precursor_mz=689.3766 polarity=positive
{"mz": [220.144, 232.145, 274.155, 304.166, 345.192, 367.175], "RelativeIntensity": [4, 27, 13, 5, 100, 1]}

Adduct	[2M+H]+
Formula	C18H24N4O3
Fragments	345.192 C18H25N4O3+, 274.155 C15H20N3O2+, 232.145 C13H18N3O+, 220.144 C12H18N3O+
Groups	amide, pyrrolidine
Smiles	CC(=O)N1CC(C(=O)N2CC3CCCC3(c3nnc(C4CC4)o3)C2)C1
Instrument	Bruker timsTOF Pro 2
Collision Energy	40 eV
Ccs	253.6
